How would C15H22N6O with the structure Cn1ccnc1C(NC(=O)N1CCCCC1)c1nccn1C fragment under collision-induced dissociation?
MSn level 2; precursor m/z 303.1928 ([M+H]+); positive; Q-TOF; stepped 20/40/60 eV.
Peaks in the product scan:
S, > 30 %: 175.098 [C9H11N4+] 218.104 [C10H12N5O+]
M, 5–30 %: 107.061 [C6H7N2+] 136.051 [C6H6N3O+] 148.088
W, ≤ 5 %: 93.045 [C5H5N2+] 95.061 [C5H7N2+] 106.053 112.076 [C6H10NO+] 121.074 134.071 159.068 [C8H7N4+] 160.075 161.082 [C8H9N4+] 303.192 [C15H23N6O+]
